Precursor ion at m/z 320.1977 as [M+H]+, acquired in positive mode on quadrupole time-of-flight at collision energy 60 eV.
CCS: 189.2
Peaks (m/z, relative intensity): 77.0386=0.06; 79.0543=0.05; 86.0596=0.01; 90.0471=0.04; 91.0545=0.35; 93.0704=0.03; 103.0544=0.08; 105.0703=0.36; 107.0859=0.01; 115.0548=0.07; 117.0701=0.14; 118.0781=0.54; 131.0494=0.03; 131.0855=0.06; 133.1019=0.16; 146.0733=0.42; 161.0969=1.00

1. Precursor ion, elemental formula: C17H26N3O3+
2. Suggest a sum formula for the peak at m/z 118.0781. C9H10+
3. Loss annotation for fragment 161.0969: C6H13N3O2
4. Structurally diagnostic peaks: 77.0386 = phenyl
5. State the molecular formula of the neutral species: C17H25N3O3
6. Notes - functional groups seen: amide; benzene ring
7. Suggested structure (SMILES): CC(CC(N)=O)NC(=O)CNC(=O)c1ccc(C(C)(C)C)cc1
